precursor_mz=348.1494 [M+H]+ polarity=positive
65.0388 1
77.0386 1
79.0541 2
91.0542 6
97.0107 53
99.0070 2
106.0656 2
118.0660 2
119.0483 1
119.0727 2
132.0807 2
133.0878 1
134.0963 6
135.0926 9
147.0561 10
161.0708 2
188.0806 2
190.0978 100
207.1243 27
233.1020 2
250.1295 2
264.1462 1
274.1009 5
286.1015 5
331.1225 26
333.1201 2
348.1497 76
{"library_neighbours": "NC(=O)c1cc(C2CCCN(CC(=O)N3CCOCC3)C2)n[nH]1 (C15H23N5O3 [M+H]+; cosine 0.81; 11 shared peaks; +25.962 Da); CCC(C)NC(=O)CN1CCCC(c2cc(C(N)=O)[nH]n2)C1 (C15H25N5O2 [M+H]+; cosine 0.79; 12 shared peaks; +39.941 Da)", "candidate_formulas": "C16H21N5O2S (+1.5 ppm), C15H26ClN3O2S (-3.8 ppm), C10H24Cl2FN7O (+5.1 ppm), C23H22ClN (-5.6 ppm), C9H21F3N7O2P (-7.3 ppm); 63 CHNOPSFCl formulas within 10 ppm", "formula": "C16H21N5O2S", "neutral_losses": "H3N (ammonia) to 331.1225", "rdbe": "9", "smiles": "NC(=O)c1cc(C2CCCN(CC(=O)NCc3cccs3)C2)n[nH]1", "instrument": "Bruker timsTOF Pro 2", "collision_energy": "20/40/60 eV combined", "ccs": "188.3"}
